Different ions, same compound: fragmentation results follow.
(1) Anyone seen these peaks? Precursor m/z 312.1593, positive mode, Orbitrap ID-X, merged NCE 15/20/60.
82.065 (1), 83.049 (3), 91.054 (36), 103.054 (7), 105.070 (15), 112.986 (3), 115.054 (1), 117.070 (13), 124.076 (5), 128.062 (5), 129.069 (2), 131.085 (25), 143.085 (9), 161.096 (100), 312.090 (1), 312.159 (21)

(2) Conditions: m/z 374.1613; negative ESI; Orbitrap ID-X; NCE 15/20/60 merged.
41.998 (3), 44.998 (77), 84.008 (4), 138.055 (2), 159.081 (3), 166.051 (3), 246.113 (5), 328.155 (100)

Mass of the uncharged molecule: 329.1626 from 312.1593 as [M+H-H2O]+, 329.1631 from 374.1613 as [M+HCOO]-.
Which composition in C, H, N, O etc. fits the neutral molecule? C19H23NO4
Assign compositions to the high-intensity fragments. from the [M+H-H2O]+ precursor, 161.096 C11H13O+; 131.085 C10H11+; 117.070 C9H9+; 105.070 C8H9+; 91.054 C7H7+
What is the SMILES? Cc1ccc(C(O)CNC(=O)C2(c3ccccc3)CCOCC2)o1
